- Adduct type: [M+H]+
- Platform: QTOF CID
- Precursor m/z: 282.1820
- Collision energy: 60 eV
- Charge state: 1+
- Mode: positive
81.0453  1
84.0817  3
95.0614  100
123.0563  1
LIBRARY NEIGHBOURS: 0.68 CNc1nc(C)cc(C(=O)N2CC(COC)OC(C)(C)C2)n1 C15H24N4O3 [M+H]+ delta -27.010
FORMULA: C14H23N3O3
SMILES: n1c(CC(=O)N2CC(COC)OC(C)(C)C2)ccn1C
